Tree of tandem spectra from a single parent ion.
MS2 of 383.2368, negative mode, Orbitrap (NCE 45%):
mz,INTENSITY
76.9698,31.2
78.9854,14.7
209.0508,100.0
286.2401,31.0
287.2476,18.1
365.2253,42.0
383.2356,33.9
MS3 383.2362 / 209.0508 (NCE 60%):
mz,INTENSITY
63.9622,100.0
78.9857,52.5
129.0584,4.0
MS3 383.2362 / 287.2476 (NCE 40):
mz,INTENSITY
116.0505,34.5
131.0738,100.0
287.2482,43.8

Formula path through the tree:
C20H35N2O3S-, minus C10H24NO gives C10H11NO2S-
C20H35N2O3S-, minus CH4O3S gives C19H31N2-
- What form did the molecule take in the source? [M-H]-
- Which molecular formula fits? C20H36N2O3S
- Proposed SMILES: C(CCCCC)CN(CC)CCCC(O)c1ccc(NS(C)(=O)=O)cc1
- Give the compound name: Ibutilide
